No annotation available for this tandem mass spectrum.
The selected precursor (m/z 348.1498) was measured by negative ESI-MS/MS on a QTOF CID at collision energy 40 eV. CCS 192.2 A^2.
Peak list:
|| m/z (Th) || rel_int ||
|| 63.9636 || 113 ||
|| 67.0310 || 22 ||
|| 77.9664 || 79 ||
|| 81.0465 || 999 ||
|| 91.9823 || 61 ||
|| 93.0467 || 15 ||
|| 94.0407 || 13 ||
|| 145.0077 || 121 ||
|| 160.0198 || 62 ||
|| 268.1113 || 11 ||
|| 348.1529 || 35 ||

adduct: [M-H]-
precursor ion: C16H22N5O2S-
fragments: 145.0077 C4H5N2O2S-, 81.0465 C4H5N2-, 63.9636 O2S-
formula: C16H23N5O2S
groups: tertiary amine; aniline nitrogen; sulfonamide; benzene ring; piperazine; pyrazole
smiles: Cn1cc(S(=O)(=O)NCCN2CCN(c3ccccc3)CC2)cn1
